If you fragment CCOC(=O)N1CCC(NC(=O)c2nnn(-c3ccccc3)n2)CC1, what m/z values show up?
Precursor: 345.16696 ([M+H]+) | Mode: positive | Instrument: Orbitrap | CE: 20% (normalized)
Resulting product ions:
> 30 %: 84.08047 / 92.04919 / 128.07032 / 156.10168 / 190.07226 / 271.11928 / 299.12560 / 317.13616
